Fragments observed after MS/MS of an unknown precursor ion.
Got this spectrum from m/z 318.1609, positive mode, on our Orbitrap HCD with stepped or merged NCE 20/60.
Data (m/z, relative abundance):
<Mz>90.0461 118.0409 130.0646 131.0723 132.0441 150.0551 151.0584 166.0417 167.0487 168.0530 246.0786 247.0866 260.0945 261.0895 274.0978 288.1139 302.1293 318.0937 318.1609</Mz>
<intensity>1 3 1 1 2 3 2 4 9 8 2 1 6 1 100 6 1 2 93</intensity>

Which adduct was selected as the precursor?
[M]+
Deduce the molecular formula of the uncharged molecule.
C20H20N3O+
Which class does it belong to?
Organoheterocyclic compounds > Benzoxazines > Phenoxazines
Groups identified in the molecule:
aniline nitrogen, benzene ring
What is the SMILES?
CC[N+](CC)=c1ccc2nc3c(cc(N)c4ccccc43)oc-2c1
Putative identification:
nile blue(1+)
